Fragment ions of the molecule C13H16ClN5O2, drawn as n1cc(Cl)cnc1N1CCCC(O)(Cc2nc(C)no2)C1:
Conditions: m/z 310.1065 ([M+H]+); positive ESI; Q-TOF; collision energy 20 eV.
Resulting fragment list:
122.0609 -> 0.03 C7H8NO+
142.0175 -> 0.07 C5H5ClN3+
163.0880 -> 0.03
182.0491 -> 0.04 C8H9ClN3+
195.0565 -> 0.02
208.0642 -> 0.51 C10H11ClN3+
212.0598 -> 0.03 C9H11ClN3O+
223.0752 -> 0.23
234.0438 -> 0.11
251.0698 -> 0.07
264.1017 -> 0.09 C12H15ClN5+
292.0968 -> 1.00 C13H15ClN5O+
310.1069 -> 0.26 C13H17ClN5O2+
